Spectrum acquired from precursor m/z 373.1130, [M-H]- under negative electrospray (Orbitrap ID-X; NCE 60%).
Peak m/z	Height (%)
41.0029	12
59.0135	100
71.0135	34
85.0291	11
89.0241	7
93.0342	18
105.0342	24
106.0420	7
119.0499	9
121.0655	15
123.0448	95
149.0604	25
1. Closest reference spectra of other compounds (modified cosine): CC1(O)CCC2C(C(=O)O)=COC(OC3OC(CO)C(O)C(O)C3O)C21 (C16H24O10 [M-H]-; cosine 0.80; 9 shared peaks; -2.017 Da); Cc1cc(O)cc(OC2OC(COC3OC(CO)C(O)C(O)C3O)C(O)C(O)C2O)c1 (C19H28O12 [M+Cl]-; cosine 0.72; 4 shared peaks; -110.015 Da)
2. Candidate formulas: C17H23FO6S (+0.9 ppm), C11H22ClF2N6O2P (+1.2 ppm), C11H21F6N2O3P (+2.3 ppm), C16H22O10 (-2.7 ppm), C14H15FN10S (+4.5 ppm); 62 CHNOPSFCl formulas within 5 ppm
3. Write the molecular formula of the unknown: C16H22O10
4. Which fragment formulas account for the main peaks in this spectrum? 123.0448 C7H7O2-; 71.0135 C3H3O2-; 59.0135 C2H3O2-
5. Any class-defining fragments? 59.0135 = acetate or sugar cross-ring ion
6. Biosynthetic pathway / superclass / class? Terpenoids / Monoterpenoids / Iridoids monoterpenoids
7. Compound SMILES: O=C(O)C1=COC(OC2OC(CO)C(O)C(O)C2O)C2C(CO)=CCC12
8. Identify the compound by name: Geniposidic acid
9. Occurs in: Eucommia ulmoides, Gardenia jasminoides, Galium mollugo, Cistanche tubulosa and 45 more
